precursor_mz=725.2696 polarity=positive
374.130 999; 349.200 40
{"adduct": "[2M+Na]+", "formula": "C14H20F3N3O4", "precursor_ion": "C28H40F6N6NaO8+", "instrument": "Bruker timsTOF Pro 2", "collision_energy": "stepped 20/40/60 eV", "ccs": "240.8"}
